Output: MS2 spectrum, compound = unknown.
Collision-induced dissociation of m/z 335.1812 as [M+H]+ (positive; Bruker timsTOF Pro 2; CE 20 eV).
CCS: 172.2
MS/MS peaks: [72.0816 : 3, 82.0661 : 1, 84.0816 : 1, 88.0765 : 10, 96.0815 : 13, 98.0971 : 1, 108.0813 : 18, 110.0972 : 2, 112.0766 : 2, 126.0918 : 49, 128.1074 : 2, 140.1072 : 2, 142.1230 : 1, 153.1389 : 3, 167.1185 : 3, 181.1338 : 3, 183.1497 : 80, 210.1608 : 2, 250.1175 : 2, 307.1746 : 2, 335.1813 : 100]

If [M+H]+ is correct, the neutral compound is 335.1812 - 1.0073 = 334.1739 Da.
The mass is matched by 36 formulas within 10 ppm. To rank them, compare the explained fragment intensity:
C14H26N2O7 -0.2 ppm, 100%
C10H23ClN10O -1.7 ppm, 100%
C13H21F3N6O +3.1 ppm, 100%
C15H22N6O3 -4.2 ppm, 100%
Fragment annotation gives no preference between C13H21F3N6O and C14H26N2O7; C13H21F3N6O is the formula (+3.1 ppm, RDBE 5).
Reading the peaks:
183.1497 C10H19N2O+, loss of C3H3F3N4
126.0918 C7H12NO+, loss of C6H10F3N5
108.0813 C7H10N+, loss of C6H12F3N5O
96.0815 C6H10N+, loss of C7H12F3N5O
72.0816 C4H10N+, loss of C9H12F3N5O
For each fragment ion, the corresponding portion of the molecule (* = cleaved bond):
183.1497 *CN1CCOC2CCN(CC)CC21
126.0918 *OC1CCN(CC)CC1*
108.0813 *C1CCN(CC)CC1*
Correct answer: N1(CC)CCC2OCCN(Cc3nnnn3CC(F)(F)F)C2C1 with formula C13H21F3N6O
